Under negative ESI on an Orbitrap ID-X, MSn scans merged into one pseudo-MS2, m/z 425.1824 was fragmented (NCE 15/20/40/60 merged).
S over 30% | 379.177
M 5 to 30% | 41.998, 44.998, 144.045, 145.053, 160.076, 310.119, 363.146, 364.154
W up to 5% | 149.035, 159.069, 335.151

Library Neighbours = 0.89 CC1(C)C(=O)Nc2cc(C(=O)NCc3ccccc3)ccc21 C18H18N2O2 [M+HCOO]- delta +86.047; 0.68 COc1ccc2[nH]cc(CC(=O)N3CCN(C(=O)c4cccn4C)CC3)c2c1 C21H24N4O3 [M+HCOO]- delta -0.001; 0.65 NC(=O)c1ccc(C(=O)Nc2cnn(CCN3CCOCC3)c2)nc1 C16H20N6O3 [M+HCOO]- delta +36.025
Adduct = [M+HCOO]-
Candidate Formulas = C17H29FO8 (-1.2 ppm), C21H24N4O3 (-1.7 ppm), C13H26ClFN8O2 (-2.4 ppm), C14H24N10OS (-3.5 ppm), C15H30Cl2N6O (-4.3 ppm); 35 CHNOPSFCl formulas within 5 ppm
Formula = C21H24N4O3
Fragments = 379.177 C21H23N4O3-, 363.146 C20H19N4O3-, 310.119 C17H16N3O3-, 160.076 C10H10NO-, 41.998 CNO-
Rdbe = 12
Groups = amide; lactam; benzene ring; pyridine; morpholine
Smiles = CC1(C)C(=O)Nc2cc(C(=O)NCc3cccc(N4CCOCC4)n3)ccc21
